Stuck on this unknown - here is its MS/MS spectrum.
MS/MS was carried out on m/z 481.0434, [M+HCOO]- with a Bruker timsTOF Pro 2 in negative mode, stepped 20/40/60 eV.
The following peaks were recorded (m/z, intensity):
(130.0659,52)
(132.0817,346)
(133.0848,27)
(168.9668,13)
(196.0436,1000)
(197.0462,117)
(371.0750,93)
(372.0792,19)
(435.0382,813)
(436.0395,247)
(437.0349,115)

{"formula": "C19H21BrN2O3S", "groups": "sulfone; urea; benzene ring; aryl bromide", "smiles": "CC(Cc1ccccc1Br)NC(=O)N1CCS(=O)(=O)c2ccccc2C1", "name": "N-[1-(2-bromophenyl)propan-2-yl]-1,1-dioxo-2,3,4,5-tetrahydro-1lambda6,4-benzothiazepine-4-carboxamide"}
